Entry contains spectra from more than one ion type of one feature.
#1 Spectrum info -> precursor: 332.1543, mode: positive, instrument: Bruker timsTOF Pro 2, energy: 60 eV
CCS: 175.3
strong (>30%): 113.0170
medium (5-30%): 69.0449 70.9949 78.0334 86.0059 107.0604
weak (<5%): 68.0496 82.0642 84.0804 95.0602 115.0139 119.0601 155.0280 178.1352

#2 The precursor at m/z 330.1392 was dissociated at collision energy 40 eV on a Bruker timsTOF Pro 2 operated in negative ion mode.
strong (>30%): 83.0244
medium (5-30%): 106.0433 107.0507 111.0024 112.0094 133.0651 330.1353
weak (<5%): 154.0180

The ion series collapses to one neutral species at 331.1470 from 332.1543 as [M+H]+, 331.1465 from 330.1392 as [M-H]-.
Formula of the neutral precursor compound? C16H21N5OS
Which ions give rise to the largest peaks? from the [M-H]- precursor, 112.0094 C4H4N2S-; 111.0024 C4H3N2S-
Candidate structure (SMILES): CC(=O)Nc1nc(CN2CCC(CNc3ccccn3)C2)cs1
